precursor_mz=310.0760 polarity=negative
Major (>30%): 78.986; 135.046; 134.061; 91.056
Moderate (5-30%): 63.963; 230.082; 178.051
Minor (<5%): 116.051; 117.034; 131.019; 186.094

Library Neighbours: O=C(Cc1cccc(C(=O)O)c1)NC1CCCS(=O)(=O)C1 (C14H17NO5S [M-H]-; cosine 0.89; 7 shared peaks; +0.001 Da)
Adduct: [M-H]-
Formula: C14H17NO5S
Fragments: 135.046 C8H7O2-; 134.061 C8H8NO-; 78.986 CH3O2S-
Smiles: CC1(NC(=O)Cc2cccc(C(=O)O)c2)CCS(=O)(=O)C1
Instrument: Bruker timsTOF Pro 2
Collision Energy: 40 eV
Ccs: 172.1
